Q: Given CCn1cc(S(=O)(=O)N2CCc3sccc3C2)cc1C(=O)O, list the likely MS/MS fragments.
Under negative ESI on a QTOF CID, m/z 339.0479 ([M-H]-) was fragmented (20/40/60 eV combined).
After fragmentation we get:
above 30% of base peak: 267.027 [C11H11N2O2S2-]. 5-30%: 81.021; 128.989 [C4H3NO2S-]; 295.057 [C13H15N2O2S2-]. below 5%: 339.047 [C14H15N2O4S2-].
CCS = 181.7
